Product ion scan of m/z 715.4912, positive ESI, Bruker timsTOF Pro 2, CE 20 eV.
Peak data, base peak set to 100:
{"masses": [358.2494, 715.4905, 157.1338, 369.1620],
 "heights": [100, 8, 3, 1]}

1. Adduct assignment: [2M+H]+
2. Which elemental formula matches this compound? C21H31N3O2
3. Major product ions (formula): 358.2494 C21H32N3O2+; 157.1338 C8H17N2O+
4. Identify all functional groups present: lactam; urea; benzene ring
5. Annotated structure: C1CC(CNC(=O)NCC2CC(=O)N(CCC)C2)CCc2ccccc21
